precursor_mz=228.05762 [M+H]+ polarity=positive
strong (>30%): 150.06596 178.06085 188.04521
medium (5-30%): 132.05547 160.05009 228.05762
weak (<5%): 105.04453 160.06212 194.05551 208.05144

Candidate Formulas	C9H7F2N3O2 (-1.3 ppm), C10H11FNO2P (-3.5 ppm), C12H6FN3O (+3.8 ppm), C11H11ClFNO (-4.3 ppm), C5H14N3O3PS (+4.4 ppm); 7 CHNOPSFCl formulas within 5 ppm
Formula	C9H7F2N3O2
Groups	carboxylic acid, pyridine, pyrazole
Smiles	Cn1ncc2nc(C(F)F)c(C(=O)O)cc21
Instrument	Orbitrap ID-X
Collision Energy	NCE 30
